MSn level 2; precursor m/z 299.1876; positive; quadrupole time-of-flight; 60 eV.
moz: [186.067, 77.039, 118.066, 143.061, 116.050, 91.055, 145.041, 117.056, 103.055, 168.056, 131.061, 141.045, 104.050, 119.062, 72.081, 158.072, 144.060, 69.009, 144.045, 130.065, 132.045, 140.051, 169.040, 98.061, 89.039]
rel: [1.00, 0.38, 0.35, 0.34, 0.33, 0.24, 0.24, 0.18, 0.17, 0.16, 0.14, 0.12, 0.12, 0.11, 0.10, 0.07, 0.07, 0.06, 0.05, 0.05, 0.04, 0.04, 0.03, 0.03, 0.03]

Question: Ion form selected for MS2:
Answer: [M+H]+
Question: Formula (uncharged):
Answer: C17H22N4O
Question: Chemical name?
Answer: N-[3-phenyl-1-(propan-2-yl)-1H-pyrazol-5-yl]pyrrolidine-1-carboxamide
Question: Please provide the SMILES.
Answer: CC(C)n1nc(-c2ccccc2)cc1NC(=O)N1CCCC1
